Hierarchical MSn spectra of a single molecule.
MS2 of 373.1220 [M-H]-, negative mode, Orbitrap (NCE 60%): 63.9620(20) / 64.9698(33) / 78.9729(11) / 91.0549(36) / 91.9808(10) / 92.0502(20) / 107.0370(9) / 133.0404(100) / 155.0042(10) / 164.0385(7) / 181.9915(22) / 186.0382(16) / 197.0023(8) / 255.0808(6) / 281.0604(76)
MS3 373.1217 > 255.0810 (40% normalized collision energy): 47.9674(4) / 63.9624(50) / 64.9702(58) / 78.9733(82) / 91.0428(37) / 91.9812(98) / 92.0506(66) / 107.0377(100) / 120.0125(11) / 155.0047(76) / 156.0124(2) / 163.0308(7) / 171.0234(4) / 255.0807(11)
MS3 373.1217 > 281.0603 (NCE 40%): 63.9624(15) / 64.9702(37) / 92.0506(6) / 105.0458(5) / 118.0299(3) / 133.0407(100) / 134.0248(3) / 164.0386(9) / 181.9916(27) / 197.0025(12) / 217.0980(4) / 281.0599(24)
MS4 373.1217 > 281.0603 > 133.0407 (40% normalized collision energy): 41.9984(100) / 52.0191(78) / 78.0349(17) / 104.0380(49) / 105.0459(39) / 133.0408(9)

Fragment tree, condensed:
C19H21N2O4S- -(C8H6O)-> C11H15N2O3S-
C19H21N2O4S- -(C7H8)-> C12H13N2O4S-
What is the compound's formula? C19H22N2O4S. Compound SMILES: O=C(Cc1ccccc1)Nc1ccc(S(=O)(=O)NCC2CCCO2)cc1.
